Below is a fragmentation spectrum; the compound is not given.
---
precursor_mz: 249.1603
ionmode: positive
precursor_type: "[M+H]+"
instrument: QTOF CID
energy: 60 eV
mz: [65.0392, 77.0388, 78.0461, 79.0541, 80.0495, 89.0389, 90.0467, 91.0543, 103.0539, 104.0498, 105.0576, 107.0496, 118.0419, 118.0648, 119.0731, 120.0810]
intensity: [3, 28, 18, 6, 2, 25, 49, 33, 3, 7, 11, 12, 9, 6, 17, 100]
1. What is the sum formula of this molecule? C14H20N2O2
2. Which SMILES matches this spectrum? CNC(=O)c1ccc(CN(C)C(=O)C(C)C)cc1
